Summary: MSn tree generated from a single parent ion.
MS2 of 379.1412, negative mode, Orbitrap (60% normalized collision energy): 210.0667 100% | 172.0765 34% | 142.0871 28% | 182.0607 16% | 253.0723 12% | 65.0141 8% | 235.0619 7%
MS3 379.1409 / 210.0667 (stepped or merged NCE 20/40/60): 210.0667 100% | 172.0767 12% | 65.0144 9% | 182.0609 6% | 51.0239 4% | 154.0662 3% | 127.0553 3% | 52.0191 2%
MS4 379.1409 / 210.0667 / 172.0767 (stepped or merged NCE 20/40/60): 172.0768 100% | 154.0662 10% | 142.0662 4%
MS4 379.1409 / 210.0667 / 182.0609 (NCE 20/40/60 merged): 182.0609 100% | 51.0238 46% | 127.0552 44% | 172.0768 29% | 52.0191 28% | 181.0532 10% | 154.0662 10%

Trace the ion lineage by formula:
C20H19N4O4-, minus C8H11NO3 gives C12H8N3O-, minus N2 gives C12H8NO-
What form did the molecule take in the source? [M-H]-. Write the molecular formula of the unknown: C20H20N4O4. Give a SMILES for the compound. O=C(NC1CCCCC1C(=O)O)c1c[nH]n2c(=O)cc(-c3ccccc3)nc12.
